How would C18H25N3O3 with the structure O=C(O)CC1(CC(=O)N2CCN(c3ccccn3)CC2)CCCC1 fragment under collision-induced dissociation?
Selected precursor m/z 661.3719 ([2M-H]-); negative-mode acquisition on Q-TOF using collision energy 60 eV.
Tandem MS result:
93.0455 5
94.0433 2
119.0595 2
123.0810 15
162.1037 26
167.0708 8
167.0744 4
330.1834 100
